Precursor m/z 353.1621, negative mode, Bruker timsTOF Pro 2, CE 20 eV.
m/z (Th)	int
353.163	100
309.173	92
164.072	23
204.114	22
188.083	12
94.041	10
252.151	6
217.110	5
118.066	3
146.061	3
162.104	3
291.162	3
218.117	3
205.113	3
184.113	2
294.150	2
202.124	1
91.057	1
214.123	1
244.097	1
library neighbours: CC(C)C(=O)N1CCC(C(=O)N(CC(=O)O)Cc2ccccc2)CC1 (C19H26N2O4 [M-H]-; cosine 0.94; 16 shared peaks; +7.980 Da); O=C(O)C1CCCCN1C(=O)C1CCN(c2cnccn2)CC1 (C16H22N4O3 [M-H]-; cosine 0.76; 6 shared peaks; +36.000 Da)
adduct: [M-H]-
candidate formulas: C19H22N4O3 (+0.5 ppm), C16H29ClF2N2S (-4.0 ppm), C14H22F4N4O2 (+4.2 ppm), C11H27ClN8OS (-6.6 ppm), C15H28ClFN2O4 (-7.9 ppm); 53 CHNOPSFCl formulas within 10 ppm
formula: C19H22N4O3
smiles: O=C(O)CN(Cc1ccccc1)C(=O)C1CCN(c2cnccn2)CC1
